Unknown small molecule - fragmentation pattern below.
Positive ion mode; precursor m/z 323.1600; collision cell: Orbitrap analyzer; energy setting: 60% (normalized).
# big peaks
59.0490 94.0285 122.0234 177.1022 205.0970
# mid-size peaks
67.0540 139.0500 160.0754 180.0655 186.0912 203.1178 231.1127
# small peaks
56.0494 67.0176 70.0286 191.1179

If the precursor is [M+H]+, then M = 323.1600 - 1.0073 = 322.1527 Da.
Within 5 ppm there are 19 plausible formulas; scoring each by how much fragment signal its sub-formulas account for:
C16H22N2O5 -0.5 ppm, 100%
C17H23FN2OS +3.8 ppm, 58%
C9H19FN8O4 +4.3 ppm, 74%
C17H18N6O -4.6 ppm, 58%
The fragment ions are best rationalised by C16H22N2O5 (delta -0.5 ppm, RDBE 7).
Fragment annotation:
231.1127 C13H15N2O2+, loss of C3H8O3
205.0970 C11H13N2O2+, loss of C5H10O3
203.1178 C12H15N2O+, loss of C4H8O4
180.0655 C9H10NO3+, loss of C7H13NO2
177.1022 C10H13N2O+, loss of C6H10O4
139.0500 C6H7N2O2+, loss of C10H16O3
122.0234 C6H4NO2+, loss of C10H19NO3
94.0285 C5H4NO+, loss of C11H19NO4
59.0490 C3H7O+, loss of C13H16N2O4
Candidate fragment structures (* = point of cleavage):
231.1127 *CCOc1cc(C(=O)NC2(*)CCCC2)ccn1
205.0970 *Oc1cc(C(=O)NC2(*)CCCC2)ccn1
180.0655 *C(=O)c1ccnc(OCCOC)c1
139.0500 *NC(=O)c1ccnc(O*)c1
This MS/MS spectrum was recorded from COCCOc1cc(C(=O)NC2(C(=O)OC)CCCC2)ccn1, which has the formula C16H22N2O5.
